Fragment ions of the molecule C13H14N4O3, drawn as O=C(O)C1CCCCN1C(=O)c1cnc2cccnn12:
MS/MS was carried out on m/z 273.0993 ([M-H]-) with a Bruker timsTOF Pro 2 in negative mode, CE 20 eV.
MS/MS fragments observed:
  229.1092 [1.000] (C12H13N4O-)
  273.0994 [0.354] (C13H13N4O3-)
  118.0407 [0.124] (C6H4N3-)
  202.0983 [0.118] (C11H12N3O-)
  105.0453 [0.099]
  150.0671 [0.045]
  186.1034 [0.024]
  149.0602 [0.021]
CCS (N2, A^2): 186.4
